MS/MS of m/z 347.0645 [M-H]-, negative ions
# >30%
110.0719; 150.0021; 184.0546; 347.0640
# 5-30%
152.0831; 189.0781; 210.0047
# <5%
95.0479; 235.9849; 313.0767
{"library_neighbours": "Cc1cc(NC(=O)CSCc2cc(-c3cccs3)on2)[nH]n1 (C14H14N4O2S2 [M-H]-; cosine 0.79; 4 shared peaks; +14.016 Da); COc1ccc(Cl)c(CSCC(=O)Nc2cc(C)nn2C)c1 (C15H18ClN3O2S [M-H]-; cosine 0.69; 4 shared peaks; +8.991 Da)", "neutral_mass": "348.0715", "formula": "C15H16N4O2S2", "fragments": "184.0546 C7H10N3OS-; 150.0021 C7H4NOS-; 110.0719 C5H8N3-", "groups": "amide; thioether; thiophene; pyrazole", "smiles": "Cc1cc(NC(=O)CSCc2cc(-c3cccs3)on2)n(C)n1", "name": "N-(1,3-dimethyl-1H-pyrazol-5-yl)-2-({[5-(thiophen-2-yl)-1,2-oxazol-3-yl]methyl}sulfanyl)acetamide", "instrument": "Bruker timsTOF Pro 2", "collision_energy": "20 eV", "ccs": "176.4"}
